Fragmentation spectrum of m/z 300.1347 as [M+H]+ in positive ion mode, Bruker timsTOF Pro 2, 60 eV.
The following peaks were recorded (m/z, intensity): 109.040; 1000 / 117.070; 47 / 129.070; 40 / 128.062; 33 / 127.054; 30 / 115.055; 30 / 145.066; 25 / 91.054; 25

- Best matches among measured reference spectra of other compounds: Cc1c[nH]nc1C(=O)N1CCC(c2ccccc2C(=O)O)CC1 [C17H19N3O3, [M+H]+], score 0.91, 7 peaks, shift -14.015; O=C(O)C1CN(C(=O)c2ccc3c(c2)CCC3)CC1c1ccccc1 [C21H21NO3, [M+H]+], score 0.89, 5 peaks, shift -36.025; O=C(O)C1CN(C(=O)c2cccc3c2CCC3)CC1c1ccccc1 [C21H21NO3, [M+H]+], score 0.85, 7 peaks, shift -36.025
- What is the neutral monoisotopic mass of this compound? 299.1270
- Chemical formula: C16H17N3O3
- Composition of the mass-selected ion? C16H18N3O3+
- For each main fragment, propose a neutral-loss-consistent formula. 129.070 C10H9+; 117.070 C9H9+; 109.040 C5H5N2O+
- Sum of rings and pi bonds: 10
- Substructure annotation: carboxylic acid, amide, benzene ring, pyrrolidine, pyrazole
- Structure, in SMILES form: Cc1cc(C(=O)N2CC(C(=O)O)C(c3ccccc3)C2)n[nH]1
